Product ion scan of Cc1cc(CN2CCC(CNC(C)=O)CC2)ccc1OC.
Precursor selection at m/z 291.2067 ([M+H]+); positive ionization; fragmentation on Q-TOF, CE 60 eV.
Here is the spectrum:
77.040 : 5 C6H5+ | 79.056 : 6 C6H7+ | 91.055 : 75 C7H7+ | 103.055 : 4 C8H7+ | 105.071 : 8 C8H9+ | 119.050 : 10 C8H7O+ | 120.058 : 27 C8H8O+ | 135.081 : 100 C9H11O+
CCS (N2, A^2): 172.3
